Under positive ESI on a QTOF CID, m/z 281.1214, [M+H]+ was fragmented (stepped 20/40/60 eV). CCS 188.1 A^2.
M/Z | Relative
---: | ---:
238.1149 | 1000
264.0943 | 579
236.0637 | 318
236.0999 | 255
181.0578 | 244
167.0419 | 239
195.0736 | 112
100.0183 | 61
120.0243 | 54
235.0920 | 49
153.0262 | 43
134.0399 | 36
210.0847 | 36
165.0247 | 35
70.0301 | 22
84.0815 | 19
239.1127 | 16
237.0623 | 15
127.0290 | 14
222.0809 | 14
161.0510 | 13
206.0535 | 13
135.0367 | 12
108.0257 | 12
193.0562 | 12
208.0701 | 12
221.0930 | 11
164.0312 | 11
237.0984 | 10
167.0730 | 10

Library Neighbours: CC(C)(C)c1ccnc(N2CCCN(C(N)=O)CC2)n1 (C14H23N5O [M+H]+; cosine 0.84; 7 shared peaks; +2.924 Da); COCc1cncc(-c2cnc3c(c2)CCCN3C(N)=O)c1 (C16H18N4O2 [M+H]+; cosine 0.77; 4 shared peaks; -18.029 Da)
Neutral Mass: 280.1136
Formula: C13H14F2N4O
Fragments: 264.0943 C13H12F2N3O+; 238.1149 C12H14F2N3+; 236.0999 C12H12F2N3+; 236.0637 C11H8F2N3O+; 181.0578 C9H7F2N2+
Smiles: N#Cc1cc(F)c(N2CCCN(C(N)=O)CC2)c(F)c1
